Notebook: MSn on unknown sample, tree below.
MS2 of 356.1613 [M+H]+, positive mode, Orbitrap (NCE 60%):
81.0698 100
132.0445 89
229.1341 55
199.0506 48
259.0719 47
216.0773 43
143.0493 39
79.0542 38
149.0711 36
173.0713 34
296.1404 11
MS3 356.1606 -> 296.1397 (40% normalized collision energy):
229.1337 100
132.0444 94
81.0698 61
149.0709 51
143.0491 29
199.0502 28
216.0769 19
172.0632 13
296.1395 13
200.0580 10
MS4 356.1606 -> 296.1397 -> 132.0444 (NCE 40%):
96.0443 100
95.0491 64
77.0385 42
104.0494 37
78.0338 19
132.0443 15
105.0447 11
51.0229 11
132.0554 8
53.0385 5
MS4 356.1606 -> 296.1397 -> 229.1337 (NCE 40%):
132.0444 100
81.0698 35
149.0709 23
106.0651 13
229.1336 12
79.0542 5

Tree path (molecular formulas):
C19H22N3O4+ -(C2H4O2)-> C17H18N3O2+
formula: C19H21N3O4
smiles: COC(=O)Cc1cc(=O)n(-c2ccc(C(=O)N3C4CCC3CC4)cc2)[nH]1
